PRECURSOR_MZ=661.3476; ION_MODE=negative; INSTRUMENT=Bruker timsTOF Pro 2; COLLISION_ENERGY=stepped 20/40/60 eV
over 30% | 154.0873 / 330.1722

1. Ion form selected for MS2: [2M-H]-
2. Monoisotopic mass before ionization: 331.1784
3. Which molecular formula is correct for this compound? C19H25NO4
4. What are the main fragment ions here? 330.1722 C19H24NO4-, 154.0873 C8H12NO2-
5. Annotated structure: CCC(CNC(=O)C12CCCC1OCC2)(C(=O)O)c1ccccc1
